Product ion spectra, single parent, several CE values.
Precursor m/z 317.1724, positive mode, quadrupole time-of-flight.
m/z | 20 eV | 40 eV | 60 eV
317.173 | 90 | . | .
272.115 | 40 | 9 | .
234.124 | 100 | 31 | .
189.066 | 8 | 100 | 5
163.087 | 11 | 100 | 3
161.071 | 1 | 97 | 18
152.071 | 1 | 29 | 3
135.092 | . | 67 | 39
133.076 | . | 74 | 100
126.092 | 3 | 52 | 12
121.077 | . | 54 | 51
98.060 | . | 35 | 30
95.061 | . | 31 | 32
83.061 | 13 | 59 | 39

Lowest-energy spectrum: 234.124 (C12H16N3O2+) on top. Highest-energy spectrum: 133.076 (C8H9N2+) on top.
Q: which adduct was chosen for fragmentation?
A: [M+H]+
Q: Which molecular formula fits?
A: C15H20N6O2
Q: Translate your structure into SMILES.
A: O=C1CCC(C(=O)Nc2cn[nH]c2)C(c2nccn2C)N1CC
